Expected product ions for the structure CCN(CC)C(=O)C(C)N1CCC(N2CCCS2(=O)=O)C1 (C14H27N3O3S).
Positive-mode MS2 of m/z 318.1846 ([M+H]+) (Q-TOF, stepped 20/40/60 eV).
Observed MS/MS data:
(82.066,34) "C5H8N+" | (94.066,26) "C6H8N+" |
(96.081,91) "C6H10N+" | (125.108,103) "C7H13N2+" |
(174.059,31) "C7H12NO2S+" | (217.101,999) "C9H17N2O2S+" |
(318.185,172) "C14H28N3O3S+"
CCS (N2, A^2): 172.0
